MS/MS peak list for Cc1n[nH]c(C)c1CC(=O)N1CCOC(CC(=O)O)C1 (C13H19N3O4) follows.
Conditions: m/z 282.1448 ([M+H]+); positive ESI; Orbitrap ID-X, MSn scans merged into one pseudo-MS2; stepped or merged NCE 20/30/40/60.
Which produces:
    282.145 [48.9]
    155.081 [4.3]
    146.081 [9.8]
    137.071 [15.7]
    128.070 [5.5]
    109.076 [100.0]
    86.060 [7.8]
    85.028 [2.6]
    69.057 [2.8]
    68.049 [25.2]
    53.026 [4.6]
    52.018 [3.7]
    42.034 [31.0]
